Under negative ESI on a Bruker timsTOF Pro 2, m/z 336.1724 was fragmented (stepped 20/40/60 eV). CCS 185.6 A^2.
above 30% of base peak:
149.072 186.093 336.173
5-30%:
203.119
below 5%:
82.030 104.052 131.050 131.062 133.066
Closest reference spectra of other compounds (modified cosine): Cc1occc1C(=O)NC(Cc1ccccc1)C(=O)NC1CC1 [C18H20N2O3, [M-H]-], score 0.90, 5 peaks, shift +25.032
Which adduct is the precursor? [M-H]-
Neutral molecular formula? C20H23N3O2
Precursor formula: C20H22N3O2-
Which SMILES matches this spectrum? O=C(CCc1ccncc1)NC(Cc1ccccc1)C(=O)NC1CC1
